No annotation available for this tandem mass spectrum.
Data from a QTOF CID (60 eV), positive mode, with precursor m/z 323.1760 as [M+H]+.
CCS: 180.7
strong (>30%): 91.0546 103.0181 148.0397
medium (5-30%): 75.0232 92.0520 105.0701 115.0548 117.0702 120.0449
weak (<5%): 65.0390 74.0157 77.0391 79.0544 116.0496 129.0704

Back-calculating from [M+H]+, 323.1760 - 1.0073 yields a neutral mass of 322.1687 Da.
How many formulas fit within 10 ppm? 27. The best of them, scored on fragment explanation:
C17H23FN2O3 -1.7 ppm, 95%
C20H22N2O2 +1.8 ppm, 95%
C18H27O3P -3.3 ppm, 74%
C13H19FN8O +6.6 ppm, 82%
C17H26N2O2S -8.6 ppm, 95%
Tied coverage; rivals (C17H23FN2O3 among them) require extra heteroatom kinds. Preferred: C20H22N2O2, +1.8 ppm, RDBE 11.
With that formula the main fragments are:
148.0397 C8H6NO2+, loss of C12H17N
120.0449 C7H6NO+, loss of C13H17NO
115.0548 C9H7+, loss of C11H16N2O2
105.0701 C8H9+, loss of C12H14N2O2
103.0181 C7H3O+, loss of C13H20N2O
91.0546 C7H7+, loss of C13H16N2O2
75.0232 C6H3+, loss of C14H20N2O2
Substructure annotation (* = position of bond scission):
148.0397 *C(=O)c1ccc(C(N)=O)cc1
120.0449 *c1ccc(C(N)=O)cc1
105.0701 *C(*)(C)c1ccccc1
75.0232 *c1ccccc1
Answer: C20H22N2O2, CC1(c2ccccc2)CCCN(C(=O)c2ccc(C(N)=O)cc2)C1
